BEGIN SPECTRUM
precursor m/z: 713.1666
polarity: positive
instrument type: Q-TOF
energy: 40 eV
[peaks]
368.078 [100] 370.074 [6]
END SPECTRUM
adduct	[2M+Na]+
formula	C17H16ClN3O3
